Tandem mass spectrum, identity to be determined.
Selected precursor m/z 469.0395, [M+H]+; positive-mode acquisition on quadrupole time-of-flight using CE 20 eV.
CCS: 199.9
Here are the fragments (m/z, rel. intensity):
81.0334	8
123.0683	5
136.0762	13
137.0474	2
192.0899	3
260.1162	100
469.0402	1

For [M+H]+ the neutral molecule weighs 469.0395 - 1.0073 = 468.0322.
The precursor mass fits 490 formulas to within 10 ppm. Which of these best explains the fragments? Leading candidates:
C14H16N2O14S 0.0 ppm, 100%
C16H13FN6O6S2 0.0 ppm, 100%
C17H13ClN4O10 +0.4 ppm, 100%
C20H18Cl2N2O5S +1.9 ppm, 100%
The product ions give C20H18Cl2N2O5S and C14H16N2O14S the same support; formula: C20H18Cl2N2O5S (+1.9 ppm, RDBE 12).
Breaking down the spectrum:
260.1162 C14H16N2O3+, loss of C6H3Cl2O2S
192.0899 C10H12N2O2+, loss of C10H7Cl2O3S
136.0762 C8H10NO+, loss of C12H9Cl2NO4S
81.0334 C5H5O+, loss of C15H14Cl2N2O4S
The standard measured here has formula C20H18Cl2N2O5S and structure COc1ccccc1N(CC(=O)NCc1ccco1)S(=O)(=O)c1cc(Cl)ccc1Cl.
